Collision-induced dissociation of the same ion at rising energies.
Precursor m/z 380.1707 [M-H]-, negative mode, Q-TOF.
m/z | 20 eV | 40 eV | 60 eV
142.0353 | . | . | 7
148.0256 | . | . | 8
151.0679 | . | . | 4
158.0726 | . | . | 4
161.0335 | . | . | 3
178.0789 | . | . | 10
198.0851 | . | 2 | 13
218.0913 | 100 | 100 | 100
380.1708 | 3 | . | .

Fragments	218.0913 C9H11F3N3-; 198.0851 C9H10F2N3-; 178.0789 C9H9FN3-
Formula	C18H22F3N5O
Smiles	C(F)(F)(F)c1cnc(C2CCCN(C(=O)NCc3cc(C)nc(C)c3)C2)[nH]1
